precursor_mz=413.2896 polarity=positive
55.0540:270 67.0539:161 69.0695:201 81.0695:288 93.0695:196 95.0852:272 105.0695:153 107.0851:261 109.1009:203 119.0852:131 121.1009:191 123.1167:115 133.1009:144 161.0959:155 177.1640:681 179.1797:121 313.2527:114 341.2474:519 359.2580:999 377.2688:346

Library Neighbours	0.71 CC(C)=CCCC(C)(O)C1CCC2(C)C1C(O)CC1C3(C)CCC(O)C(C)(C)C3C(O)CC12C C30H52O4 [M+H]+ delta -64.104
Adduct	[M+H]+
Candidate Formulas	C23H40O6 (-0.4 ppm), C20H32N10 (+2.9 ppm), C16H38ClFN8O (-4.3 ppm); 21 CHNOPSFCl formulas within 5 ppm
Formula	C23H40O6
Fragments	377.2688 C23H37O4+; 359.2580 C23H35O3+; 341.2474 C23H33O2+; 177.1640 C13H21+; 107.0851 C8H11+; 95.0852 C7H11+; 81.0695 C6H9+; 55.0540 C4H7+
Diagnostic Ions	69.0695 = prenyl cation
Class	Lipids and lipid-like molecules > Prenol lipids > Diterpenoids
Smiles	CC(=CC(C)CC(CO)CC(C)CC(C)C(C)O)C=C(CC(C)C(=O)O)C(=O)O
Instrument	Orbitrap ID-X
Collision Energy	NCE 15/20/60 merged
